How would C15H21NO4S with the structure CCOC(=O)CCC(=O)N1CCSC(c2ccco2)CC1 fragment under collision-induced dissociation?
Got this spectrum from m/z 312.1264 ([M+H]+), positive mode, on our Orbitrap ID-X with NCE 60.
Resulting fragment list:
dominant (over 30%)	79.0539 [C6H7+]	107.0488 [C7H7O+]	126.0546 [C6H8NO2+]	101.0229 [C4H5O3+]
intermediate (5 to 30%)	95.0488 [C6H7O+]	73.0280 [C3H5O2+]	55.0176 [C3H3O+]	172.0425 [C7H10NO2S+]	98.0597 [C5H8NO+]
minor (up to 5%)	44.0493 [C2H6N+]	144.0475 [C6H10NOS+]
